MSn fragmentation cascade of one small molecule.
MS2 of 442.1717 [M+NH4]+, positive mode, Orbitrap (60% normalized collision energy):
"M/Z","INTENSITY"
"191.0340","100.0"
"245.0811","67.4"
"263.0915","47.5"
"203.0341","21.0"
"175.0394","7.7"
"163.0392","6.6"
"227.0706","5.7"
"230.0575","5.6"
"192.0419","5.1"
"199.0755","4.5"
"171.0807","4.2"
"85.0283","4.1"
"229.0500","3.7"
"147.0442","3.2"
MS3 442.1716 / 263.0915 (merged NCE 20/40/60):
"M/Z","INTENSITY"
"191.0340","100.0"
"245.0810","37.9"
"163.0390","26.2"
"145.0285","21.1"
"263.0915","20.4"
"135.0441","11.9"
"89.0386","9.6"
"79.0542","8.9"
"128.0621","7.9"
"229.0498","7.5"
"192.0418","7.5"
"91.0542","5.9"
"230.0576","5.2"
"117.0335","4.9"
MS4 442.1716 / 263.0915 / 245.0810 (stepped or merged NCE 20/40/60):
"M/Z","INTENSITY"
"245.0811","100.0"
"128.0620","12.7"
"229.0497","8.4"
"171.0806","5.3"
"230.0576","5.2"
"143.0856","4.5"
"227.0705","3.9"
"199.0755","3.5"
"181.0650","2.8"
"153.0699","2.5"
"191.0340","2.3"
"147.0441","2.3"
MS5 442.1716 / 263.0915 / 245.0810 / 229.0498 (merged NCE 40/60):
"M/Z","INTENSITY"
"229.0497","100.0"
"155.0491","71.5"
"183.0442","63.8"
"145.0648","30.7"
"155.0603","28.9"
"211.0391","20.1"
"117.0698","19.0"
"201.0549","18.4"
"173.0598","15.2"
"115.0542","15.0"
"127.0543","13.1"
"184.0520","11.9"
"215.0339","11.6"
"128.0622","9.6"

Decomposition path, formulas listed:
C20H28NO10+, minus C6H13NO5 gives C14H15O5+, minus H2O gives C14H13O4+, minus CH4 gives C13H9O4+
Top-ranked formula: C20H24O10
Predicted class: Coumarins and derivatives / Furanocoumarins
To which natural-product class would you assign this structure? Shikimates and Phenylpropanoids; Coumarins
Resolved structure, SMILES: CC(C)(OC1OC(CO)C(O)C(O)C1O)C1Cc2cc3ccc(=O)oc3c(O)c2O1
Name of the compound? Isorutarin
